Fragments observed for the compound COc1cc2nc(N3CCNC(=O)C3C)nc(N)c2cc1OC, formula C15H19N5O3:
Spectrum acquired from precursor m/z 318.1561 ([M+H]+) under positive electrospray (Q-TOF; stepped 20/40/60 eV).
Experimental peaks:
strong (>30%): 231.0885 [C11H11N4O2+] 247.1198 [C12H15N4O2+] 290.1618 [C14H20N5O2+] 318.1564 [C15H20N5O3+]
medium (5-30%): 203.0936 [C10H11N4O+] 221.1041 [C10H13N4O2+]
